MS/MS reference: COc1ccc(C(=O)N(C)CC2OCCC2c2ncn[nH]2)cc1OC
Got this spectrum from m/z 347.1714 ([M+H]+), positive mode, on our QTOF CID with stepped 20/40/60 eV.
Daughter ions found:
77.0393=8%; 79.0549=3%; 94.0419=4%; 109.0652=3%; 121.0289=2%; 122.0366=5%; 137.0602=11%; 165.0551=100%; 347.1722=22%
